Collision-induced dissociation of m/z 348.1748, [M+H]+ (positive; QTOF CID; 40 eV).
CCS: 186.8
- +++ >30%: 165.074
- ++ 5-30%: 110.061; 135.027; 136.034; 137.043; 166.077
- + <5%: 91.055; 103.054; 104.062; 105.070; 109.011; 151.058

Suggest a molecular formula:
C18H25N3O2S
Structure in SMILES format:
CCSc1ccc(C(C)NC(=O)N(C)Cc2c(C)noc2C)cc1
